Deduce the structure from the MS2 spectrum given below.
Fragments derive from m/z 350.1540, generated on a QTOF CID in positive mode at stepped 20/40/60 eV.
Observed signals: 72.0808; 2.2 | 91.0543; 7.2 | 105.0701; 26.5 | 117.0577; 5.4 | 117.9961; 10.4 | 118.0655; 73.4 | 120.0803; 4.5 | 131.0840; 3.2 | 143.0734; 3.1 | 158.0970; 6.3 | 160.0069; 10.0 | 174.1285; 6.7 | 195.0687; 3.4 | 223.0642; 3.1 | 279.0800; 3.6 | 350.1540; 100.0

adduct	[M+H]+
neutral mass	349.1460
precursor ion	C17H24N3O3S+
formula	C17H23N3O3S
smiles	Cc1noc(C)c1S(=O)(=O)NCc1ccccc1CN1CCCC1
name	3,5-dimethyl-N-({2-[(pyrrolidin-1-yl)methyl]phenyl}methyl)-1,2-oxazole-4-sulfonamide
